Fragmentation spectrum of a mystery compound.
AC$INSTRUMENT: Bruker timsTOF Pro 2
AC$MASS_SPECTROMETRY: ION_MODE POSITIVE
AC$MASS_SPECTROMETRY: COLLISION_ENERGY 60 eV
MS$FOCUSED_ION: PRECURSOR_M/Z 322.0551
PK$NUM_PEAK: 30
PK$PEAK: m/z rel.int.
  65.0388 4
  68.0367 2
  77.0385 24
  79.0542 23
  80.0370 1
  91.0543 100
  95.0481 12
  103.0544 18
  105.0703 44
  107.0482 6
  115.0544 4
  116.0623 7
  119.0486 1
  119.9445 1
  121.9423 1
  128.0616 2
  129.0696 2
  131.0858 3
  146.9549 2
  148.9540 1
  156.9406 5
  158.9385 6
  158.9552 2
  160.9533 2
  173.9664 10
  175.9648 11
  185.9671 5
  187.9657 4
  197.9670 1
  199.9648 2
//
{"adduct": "[M+H]+", "formula": "C14H16BrN3O", "smiles": "CC(c1ccccc1)C(CO)Nc1ncc(Br)cn1"}
